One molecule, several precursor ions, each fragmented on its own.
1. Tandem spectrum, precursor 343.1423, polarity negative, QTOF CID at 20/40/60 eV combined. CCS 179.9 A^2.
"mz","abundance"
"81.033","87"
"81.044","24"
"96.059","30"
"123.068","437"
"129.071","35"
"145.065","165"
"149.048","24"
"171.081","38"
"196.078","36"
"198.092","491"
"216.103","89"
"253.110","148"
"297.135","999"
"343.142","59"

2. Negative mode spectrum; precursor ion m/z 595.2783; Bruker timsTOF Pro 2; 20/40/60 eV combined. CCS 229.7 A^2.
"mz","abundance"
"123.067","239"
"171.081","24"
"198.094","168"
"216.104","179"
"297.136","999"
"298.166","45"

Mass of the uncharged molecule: 298.1441 from 343.1423 as [M+HCOO]-; 298.1428 from 595.2783 as [2M-H]-.
1. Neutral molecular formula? C16H18N4O2
2. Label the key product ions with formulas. from the [2M-H]- precursor, 297.136 C16H17N4O2-, 216.104 C13H14NO2-, 198.094 C13H12NO-
3. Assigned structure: O=C(N1CCn2cnnc2C1)C1(O)CCc2ccccc2C1
